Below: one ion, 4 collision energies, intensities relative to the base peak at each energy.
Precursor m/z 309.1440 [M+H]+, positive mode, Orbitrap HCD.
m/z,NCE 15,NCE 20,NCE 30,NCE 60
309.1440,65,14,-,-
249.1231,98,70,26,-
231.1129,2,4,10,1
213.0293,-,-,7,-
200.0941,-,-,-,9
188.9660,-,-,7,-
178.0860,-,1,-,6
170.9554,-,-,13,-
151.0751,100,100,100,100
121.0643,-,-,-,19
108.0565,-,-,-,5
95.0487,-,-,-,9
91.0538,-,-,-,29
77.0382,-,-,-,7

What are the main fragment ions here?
249.1231 C13H17N2O3+; 231.1129 C13H15N2O2+; 151.0751 C9H11O2+; 121.0643 C8H9O+; 91.0538 C7H7+
Which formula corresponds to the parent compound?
C15H20N2O5
Give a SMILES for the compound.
COc1cc(CN2CCNC(=O)C2CC(=O)O)cc(OC)c1
